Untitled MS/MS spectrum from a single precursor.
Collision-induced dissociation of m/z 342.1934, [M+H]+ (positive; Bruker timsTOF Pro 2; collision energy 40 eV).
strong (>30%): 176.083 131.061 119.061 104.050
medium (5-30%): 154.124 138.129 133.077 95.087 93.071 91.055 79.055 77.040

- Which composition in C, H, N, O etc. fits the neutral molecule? C18H23N5O2
- Annotated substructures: amide; benzene ring
- Write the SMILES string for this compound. O=C(Cn1nnnc1-c1ccccc1)NCC1CCOC2(CCC2)C1
- Identify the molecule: N-({5-oxaspiro[3.5]nonan-8-yl}methyl)-2-(5-phenyl-1H-1,2,3,4-tetrazol-1-yl)acetamide
